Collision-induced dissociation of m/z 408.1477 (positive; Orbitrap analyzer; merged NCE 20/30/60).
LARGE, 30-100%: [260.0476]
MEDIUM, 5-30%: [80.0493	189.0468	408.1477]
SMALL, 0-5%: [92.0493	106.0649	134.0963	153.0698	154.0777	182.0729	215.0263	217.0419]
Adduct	[M+H]+
Formula	C23H22ClN3O2
Groups	amide, tertiary amine, benzene ring, pyridine, pyrrolidine, aryl chloride
Smiles	NC(=O)c1ccc(Oc2ccc(CN3CCCC3c3cccnc3)cc2)c(Cl)c1
